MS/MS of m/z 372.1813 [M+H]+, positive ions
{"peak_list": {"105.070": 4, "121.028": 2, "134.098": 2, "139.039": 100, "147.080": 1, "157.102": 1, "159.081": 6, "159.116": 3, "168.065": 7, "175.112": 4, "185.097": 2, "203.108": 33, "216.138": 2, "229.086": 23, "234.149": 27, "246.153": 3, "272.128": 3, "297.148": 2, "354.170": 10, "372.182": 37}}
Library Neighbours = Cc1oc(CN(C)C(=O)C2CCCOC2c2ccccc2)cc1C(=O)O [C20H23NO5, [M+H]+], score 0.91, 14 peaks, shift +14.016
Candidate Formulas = C17H21F4N5 (+1.9 ppm), C21H25NO5 (+2.0 ppm), C11H23F2N7O5 (+3.1 ppm), C12H30N5O4PS (-4.3 ppm), C14H30FN3O3S2 (+7.4 ppm); 59 CHNOPSFCl formulas within 10 ppm
Formula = C21H25NO5
Precursor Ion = C21H26NO5+
Groups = carboxylic acid; amide; benzene ring; furan
Smiles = Cc1ccc(C2OCCCC2C(=O)N(C)Cc2cc(C(=O)O)c(C)o2)cc1
Instrument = Bruker timsTOF Pro 2
Collision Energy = 20 eV
Ccs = 184.7
